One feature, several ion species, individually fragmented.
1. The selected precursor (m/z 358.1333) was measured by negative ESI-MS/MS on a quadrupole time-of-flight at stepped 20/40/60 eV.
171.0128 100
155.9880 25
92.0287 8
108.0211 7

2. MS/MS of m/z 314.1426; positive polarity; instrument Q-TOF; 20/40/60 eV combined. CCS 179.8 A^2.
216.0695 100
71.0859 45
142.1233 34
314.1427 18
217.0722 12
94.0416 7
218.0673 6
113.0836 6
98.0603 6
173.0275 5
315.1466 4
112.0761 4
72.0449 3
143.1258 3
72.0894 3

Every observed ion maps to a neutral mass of 313.1351 from 358.1333 as [M+HCOO]-, 313.1353 from 314.1426 as [M+H]+.
FORMULA: C15H23NO4S
FRAGMENTS: from the [M+HCOO]- precursor, 171.0128 C7H7O3S-, 155.9880 C6H4O3S-
SMILES: c1cc(OCCNC(=O)C(C)(C)CC)ccc1S(C)(=O)=O
